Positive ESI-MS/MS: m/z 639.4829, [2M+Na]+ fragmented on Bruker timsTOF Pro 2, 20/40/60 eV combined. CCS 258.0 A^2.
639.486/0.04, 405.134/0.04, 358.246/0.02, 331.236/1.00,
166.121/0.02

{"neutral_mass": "308.2464", "formula": "C18H32N2O2", "groups": "alcohol; urea", "smiles": "CN(C(=O)NC1CCCC(C2CC2)C1)C1CCC(CO)CC1", "name": "1-(3-cyclopropylcyclohexyl)-3-[4-(hydroxymethyl)cyclohexyl]-3-methylurea"}
